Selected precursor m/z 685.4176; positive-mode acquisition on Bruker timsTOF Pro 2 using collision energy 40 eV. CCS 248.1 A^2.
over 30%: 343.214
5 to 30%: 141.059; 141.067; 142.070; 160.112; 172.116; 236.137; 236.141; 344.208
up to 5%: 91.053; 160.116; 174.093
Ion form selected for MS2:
[2M+H]+
Composition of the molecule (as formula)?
C19H26N4O2
Structure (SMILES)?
CN(CC1CCN(Cc2ccccc2)C1)c1cc(=O)n(C)c(=O)n1C
